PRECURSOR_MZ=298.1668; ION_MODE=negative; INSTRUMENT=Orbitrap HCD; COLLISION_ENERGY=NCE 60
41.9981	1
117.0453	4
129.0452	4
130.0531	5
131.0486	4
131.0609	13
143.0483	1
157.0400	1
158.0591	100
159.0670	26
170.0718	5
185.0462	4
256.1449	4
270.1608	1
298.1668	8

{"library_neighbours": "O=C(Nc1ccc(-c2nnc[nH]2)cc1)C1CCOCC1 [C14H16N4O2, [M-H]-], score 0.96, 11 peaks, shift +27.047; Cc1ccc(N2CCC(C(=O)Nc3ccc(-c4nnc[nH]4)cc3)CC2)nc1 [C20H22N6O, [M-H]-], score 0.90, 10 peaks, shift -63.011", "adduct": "[M-H]-", "candidate_formulas": "C16H29NS2 (-0.2 ppm), C8H25N7O3S (+0.4 ppm), C16H21N5O (-1.8 ppm); 8 CHNOPSFCl formulas within 5 ppm", "formula": "C16H21N5O", "groups": "amide; secondary amine; benzene ring; piperidine", "smiles": "O=C(CCC1CCNCC1)Nc1ccc(-c2ncn[nH]2)cc1", "name": "3-(piperidin-4-yl)-N-[4-(4H-1,2,4-triazol-3-yl)phenyl]propanamide"}
